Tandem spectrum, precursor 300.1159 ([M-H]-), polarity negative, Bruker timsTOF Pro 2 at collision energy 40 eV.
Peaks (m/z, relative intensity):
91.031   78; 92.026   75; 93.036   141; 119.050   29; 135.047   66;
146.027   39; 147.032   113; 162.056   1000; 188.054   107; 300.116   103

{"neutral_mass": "301.1227", "formula": "C16H16FN3O2", "smiles": "O=C(c1cccc(O)c1)N1CCN(c2cccc(F)n2)CC1", "name": "3-[4-(6-fluoropyridin-2-yl)piperazine-1-carbonyl]phenol"}
